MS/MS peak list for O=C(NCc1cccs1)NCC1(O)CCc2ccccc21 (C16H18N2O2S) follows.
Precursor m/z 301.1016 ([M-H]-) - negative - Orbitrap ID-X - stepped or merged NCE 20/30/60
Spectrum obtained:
m/z & int [%] & ion \\
188.0709 & 100 & C11H10NO2- \\
162.0921 & 91 & C10H12NO- \\
41.9981 & 85 & CNO- \\
301.1001 & 44 & C16H17N2O2S- \\
82.9956 & 20 & C4H3S- \\
144.0816 & 18 & C10H10N- \\
112.0225 & 15 & C5H6NS- \\
85.0405 & 12 & C3H5N2O- \\
138.0012 & 8 & C6H4NOS- \\
169.0437 & 7 & C7H9N2OS- \\
